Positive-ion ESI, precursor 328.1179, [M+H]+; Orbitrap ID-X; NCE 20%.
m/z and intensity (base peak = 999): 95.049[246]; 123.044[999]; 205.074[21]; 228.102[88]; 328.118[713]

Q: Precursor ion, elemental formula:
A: C18H18NO5+
Q: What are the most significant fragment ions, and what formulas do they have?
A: 228.102 C14H14NO2+, 123.044 C7H7O2+, 95.049 C6H7O+
Q: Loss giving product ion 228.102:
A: C4H4O3
Q: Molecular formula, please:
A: C18H17NO5
Q: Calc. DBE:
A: 11
Q: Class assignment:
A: Diphenylethers
Q: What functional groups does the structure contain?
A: carboxylic acid; lactam; methoxy; benzene ring
Q: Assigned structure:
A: COc1ccccc1Oc1ccc(N2CC(C(=O)O)CC2=O)cc1
